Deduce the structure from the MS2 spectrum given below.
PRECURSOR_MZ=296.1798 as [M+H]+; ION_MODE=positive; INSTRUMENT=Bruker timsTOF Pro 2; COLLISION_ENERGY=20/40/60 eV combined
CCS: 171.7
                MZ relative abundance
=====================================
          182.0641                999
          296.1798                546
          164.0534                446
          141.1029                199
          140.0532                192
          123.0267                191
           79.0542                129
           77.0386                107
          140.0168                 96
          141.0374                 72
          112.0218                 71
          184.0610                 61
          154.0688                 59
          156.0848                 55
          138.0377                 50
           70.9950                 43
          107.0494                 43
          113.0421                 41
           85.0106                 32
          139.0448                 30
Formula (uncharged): C15H25N3OS. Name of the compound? methyl({1-[2-methyl-4-(2-methylpropyl)-1,3-thiazole-5-carbonyl]pyrrolidin-3-yl}methyl)amine. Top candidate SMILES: CNCC1CCN(C(=O)c2sc(C)nc2CC(C)C)C1.
